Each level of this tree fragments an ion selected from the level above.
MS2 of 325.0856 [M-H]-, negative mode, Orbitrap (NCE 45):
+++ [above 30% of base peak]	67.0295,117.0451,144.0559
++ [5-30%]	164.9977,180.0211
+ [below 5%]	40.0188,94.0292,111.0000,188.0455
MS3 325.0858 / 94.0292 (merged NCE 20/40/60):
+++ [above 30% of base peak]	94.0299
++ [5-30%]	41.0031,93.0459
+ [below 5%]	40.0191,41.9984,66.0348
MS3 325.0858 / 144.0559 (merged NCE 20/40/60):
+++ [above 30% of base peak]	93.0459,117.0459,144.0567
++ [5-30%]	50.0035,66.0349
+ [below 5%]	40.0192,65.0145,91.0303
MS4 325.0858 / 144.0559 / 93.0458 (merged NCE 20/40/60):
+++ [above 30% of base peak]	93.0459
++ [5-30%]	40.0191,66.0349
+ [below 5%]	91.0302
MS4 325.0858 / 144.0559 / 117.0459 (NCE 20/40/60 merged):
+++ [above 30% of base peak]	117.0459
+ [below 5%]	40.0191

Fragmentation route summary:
C17H14ClN4O-, minus C9H8ClNO gives C8H6N3-, minus C3HN gives C5H5N2-
C17H14ClN4O-, minus C9H8ClNO gives C8H6N3-, minus CHN gives C7H5N2-
1. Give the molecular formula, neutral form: C17H15ClN4O
2. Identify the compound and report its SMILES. CC(NC(=O)c1ccc(-n2cccn2)nc1)c1ccc(Cl)cc1
